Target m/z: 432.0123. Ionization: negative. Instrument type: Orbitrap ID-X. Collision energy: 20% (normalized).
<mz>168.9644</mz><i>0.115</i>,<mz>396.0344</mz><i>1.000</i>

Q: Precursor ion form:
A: [M+Cl]-
Q: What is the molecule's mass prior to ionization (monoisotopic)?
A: 397.0426
Q: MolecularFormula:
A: C19H16BrN3O2
Q: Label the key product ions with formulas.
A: 396.0344 C19H15BrN3O2-
Q: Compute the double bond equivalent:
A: 13
Q: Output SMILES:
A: Cn1nc(-c2ccc(NC(=O)Cc3ccc(Br)cc3)cc2)ccc1=O
